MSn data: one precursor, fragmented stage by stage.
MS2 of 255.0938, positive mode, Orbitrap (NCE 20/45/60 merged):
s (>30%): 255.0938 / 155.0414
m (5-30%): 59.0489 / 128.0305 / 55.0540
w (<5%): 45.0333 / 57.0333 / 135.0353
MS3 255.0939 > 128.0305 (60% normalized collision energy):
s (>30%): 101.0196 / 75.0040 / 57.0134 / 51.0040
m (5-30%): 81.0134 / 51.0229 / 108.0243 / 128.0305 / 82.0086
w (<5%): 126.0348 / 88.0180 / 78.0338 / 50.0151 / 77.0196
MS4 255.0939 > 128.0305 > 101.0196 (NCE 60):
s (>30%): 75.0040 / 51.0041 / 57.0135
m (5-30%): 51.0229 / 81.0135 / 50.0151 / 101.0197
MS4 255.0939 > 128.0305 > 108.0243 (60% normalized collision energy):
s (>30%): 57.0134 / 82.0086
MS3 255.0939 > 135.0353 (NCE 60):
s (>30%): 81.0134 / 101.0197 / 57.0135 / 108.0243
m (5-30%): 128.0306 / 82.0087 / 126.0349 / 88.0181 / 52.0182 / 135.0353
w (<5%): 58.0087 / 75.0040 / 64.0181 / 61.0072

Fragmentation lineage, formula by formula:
C12H13F2N2O2+ -(C5H9FO2)-> C7H4FN2+
Which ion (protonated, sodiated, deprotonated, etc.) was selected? [M+H]+
What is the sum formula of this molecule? C12H12F2N2O2
Canonical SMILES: CC(C)C(C(=O)O)n1cnc2cc(F)c(F)cc21
